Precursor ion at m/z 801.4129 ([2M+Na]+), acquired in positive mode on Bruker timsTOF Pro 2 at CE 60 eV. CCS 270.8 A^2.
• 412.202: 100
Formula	C21H28FN3O3
